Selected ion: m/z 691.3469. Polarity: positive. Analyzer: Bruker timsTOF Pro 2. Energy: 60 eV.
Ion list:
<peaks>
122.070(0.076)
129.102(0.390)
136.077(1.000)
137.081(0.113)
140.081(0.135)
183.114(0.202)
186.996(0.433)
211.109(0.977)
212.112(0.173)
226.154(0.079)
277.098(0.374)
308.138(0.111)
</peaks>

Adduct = [2M+H]+
Precursor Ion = C36H47N6O8+
Fragments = 211.109 C10H15N2O3+, 183.114 C9H15N2O2+, 136.077 C8H10NO+, 129.102 C6H13N2O+
Formula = C18H23N3O4
Rdbe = 9
Smiles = COc1ccc(N2CC(C(=O)N(C)C3CCN(C)C3=O)CC2=O)cc1
Name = 1-(4-methoxyphenyl)-N-methyl-N-(1-methyl-2-oxopyrrolidin-3-yl)-5-oxopyrrolidine-3-carboxamide
